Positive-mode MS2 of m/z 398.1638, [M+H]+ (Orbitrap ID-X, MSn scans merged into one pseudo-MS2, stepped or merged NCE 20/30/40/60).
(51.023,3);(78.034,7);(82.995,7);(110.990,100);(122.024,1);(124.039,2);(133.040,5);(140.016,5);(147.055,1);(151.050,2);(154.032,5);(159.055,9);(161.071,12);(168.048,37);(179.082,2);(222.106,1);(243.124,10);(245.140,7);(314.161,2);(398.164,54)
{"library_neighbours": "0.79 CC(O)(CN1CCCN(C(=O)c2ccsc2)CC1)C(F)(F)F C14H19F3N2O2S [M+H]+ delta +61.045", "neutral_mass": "397.1572", "candidate_formulas": "C13H26ClFN7O2P (+1.8 ppm), C20H23N5O2S (-1.8 ppm), C14H22F3N5O5 (-2.0 ppm), C21H24N3O3P (+2.5 ppm), C20H28FNO2S2 (+5.0 ppm); 54 CHNOPSFCl formulas within 5 ppm", "formula": "C20H23N5O2S", "precursor_ion": "C20H24N5O2S+", "groups": "amide, pyridine, thiophene", "smiles": "CCCc1noc(-c2cccnc2N2CCCN(C(=O)c3cccs3)CC2)n1", "name": "1-[3-(3-PROPYL-1,2,4-OXADIAZOL-5-YL)PYRIDIN-2-YL]-4-(THIOPHENE-2-CARBONYL)-1,4-DIAZEPANE"}
